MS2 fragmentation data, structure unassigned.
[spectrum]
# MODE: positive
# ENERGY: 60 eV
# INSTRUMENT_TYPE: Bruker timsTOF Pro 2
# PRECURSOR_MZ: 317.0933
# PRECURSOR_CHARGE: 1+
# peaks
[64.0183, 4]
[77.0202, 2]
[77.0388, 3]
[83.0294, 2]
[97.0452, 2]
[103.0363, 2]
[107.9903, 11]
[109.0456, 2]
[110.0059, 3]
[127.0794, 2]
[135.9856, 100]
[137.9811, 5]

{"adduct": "[M+H]+", "formula": "C14H15F3N2OS", "smiles": "CC1(C)CN(C(=O)c2sccc2C#N)CCC1C(F)(F)F"}
